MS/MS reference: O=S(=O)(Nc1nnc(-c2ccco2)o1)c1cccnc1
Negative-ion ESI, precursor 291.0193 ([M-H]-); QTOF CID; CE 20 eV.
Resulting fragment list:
s > 30 %: m/z 141.997 [C5H4NO2S-] / 182.003 / 291.020 [C11H7N4O4S-]
m 5–30 %: m/z 149.023
w ≤ 5 %: m/z 78.035 [C5H4N-]
